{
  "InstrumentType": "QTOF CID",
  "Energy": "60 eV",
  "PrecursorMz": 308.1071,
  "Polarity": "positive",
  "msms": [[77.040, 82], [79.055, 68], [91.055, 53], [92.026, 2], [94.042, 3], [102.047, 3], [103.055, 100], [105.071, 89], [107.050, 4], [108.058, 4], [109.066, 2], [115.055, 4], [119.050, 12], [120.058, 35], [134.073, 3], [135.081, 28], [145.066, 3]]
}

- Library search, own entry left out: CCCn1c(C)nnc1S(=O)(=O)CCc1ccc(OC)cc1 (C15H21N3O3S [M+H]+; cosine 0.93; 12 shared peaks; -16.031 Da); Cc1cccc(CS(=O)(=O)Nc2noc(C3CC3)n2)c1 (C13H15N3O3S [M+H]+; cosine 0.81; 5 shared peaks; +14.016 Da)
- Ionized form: [M+H]+
- What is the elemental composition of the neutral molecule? C14H17N3O3S
- Which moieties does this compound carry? sulfone; methoxy; benzene ring
- Elucidated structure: COc1ccc(CCS(=O)(=O)c2nncn2C2CC2)cc1
- So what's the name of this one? 4-cyclopropyl-3-[2-(4-methoxyphenyl)ethanesulfonyl]-4H-1,2,4-triazole
